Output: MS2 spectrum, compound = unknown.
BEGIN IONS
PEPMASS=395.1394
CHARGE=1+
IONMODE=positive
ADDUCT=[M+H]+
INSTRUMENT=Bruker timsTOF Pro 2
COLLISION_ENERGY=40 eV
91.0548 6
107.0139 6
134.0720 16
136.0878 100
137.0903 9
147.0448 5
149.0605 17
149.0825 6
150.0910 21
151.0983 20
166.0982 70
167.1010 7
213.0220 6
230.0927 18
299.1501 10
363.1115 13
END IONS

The [M+H]+ assignment implies a neutral mass of 395.1394 - 1.0073 = 394.1321 Da.
Searched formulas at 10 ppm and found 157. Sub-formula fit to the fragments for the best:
C17H20ClFN6O2 +0.2 ppm, 100%
C16H20FN6O3P +0.7 ppm, 100%
C15H16F2N8O3 +2.0 ppm, 100%
C17H22N4O5S +2.6 ppm, 100%
Fragment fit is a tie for C17H22N4O5S and C15H16F2N8O3. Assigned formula C17H22N4O5S (+2.6 ppm, RDBE 9).
Product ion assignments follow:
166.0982 C8H12N3O+, loss of C9H11NO4S
151.0983 C7H11N4+, loss of C10H12O5S
149.0605 C9H9O2+, loss of C8H14N4O3S
136.0878 C7H10N3+, loss of C10H13NO5S
134.0720 C7H8N3+, loss of C10H15NO5S
It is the C17H22N4O5S compound drawn as COCc1nc2n(n1)CCCC2NS(=O)(=O)c1ccc2c(c1)OCCCO2.
